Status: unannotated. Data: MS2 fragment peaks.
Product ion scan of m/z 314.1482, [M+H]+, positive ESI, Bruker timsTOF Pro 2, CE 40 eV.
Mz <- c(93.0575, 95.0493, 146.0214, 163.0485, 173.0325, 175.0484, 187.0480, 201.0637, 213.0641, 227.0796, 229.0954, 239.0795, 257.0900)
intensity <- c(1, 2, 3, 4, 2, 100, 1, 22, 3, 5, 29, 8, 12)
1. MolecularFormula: C15H18F3N3O
2. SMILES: FC(F)(F)c1ccnc(N2CCC(C(=O)NC3CC3)CC2)c1
